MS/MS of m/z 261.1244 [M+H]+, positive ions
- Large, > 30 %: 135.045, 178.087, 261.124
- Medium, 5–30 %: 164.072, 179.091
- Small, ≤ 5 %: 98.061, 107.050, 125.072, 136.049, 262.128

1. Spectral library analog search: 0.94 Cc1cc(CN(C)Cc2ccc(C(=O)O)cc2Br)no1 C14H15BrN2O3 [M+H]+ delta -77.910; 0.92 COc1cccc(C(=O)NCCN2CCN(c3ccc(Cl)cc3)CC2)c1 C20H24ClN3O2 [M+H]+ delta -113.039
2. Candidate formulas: C6H18ClFN6O2 (+2.9 ppm), C14H16N2O3 (+4.0 ppm), C12H13FN6 (-5.6 ppm), C10H20F3O2P (+7.0 ppm), C11H20N2O3S (-9.0 ppm); 19 CHNOPSFCl formulas within 10 ppm
3. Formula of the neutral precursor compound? C14H16N2O3
4. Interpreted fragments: 178.087 C10H12NO2+; 164.072 C9H10NO2+; 135.045 C8H7O2+; 107.050 C7H7O+; 98.061 C5H8NO+
5. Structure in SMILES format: Cc1cc(CN(C)Cc2ccc(C(=O)O)cc2)no1
6. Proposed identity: 4-({methyl[(5-methyl-1,2-oxazol-3-yl)methyl]amino}methyl)benzoic acid
7. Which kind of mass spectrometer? Bruker timsTOF Pro 2
8. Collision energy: 20 eV
9. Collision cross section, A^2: 162.5
